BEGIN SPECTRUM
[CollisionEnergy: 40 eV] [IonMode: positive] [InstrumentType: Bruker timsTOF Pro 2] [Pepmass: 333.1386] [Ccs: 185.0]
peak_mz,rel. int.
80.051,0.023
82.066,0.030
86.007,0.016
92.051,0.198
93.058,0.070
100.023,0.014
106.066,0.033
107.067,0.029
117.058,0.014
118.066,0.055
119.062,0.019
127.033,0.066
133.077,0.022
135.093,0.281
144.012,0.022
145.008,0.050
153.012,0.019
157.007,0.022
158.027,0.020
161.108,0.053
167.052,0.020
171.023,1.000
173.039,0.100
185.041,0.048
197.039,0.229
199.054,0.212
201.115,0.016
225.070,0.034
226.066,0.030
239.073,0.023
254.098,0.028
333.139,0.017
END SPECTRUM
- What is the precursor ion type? [M+H]+
- Which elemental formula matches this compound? C16H20N4O2S
- Functional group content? ester; tertiary amine; pyridine; piperazine; thiazole
- In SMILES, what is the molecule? CCOC(=O)c1cnc(N2CCN(Cc3ccccn3)CC2)s1
